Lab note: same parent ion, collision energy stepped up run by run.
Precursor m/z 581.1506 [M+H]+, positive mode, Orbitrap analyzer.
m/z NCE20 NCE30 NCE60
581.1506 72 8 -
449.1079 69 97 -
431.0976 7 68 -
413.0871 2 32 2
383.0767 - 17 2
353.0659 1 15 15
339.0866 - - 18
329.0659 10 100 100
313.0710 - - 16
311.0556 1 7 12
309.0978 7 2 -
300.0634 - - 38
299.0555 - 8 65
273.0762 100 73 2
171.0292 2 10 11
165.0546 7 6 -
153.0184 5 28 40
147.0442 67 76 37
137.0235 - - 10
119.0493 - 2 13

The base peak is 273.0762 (C15H13O5+) when the collision energy is low and 329.0659 (C17H13O7+) when it is high.
1. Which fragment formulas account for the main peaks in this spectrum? 449.1079 C21H21O11+; 431.0976 C21H19O10+; 413.0871 C21H17O9+; 383.0767 C20H15O8+; 353.0659 C19H13O7+; 329.0659 C17H13O7+; 313.0710 C17H13O6+; 311.0556 C17H11O6+
2. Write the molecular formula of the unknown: C26H28O15
3. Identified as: 2''-O-beta-D-Xylopyranosylorientin
4. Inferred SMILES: O=c1cc(-c2ccc(O)c(O)c2)oc2c(C3OC(CO)C(O)C(O)C3OC3OCC(O)C(O)C3O)c(O)cc(O)c12
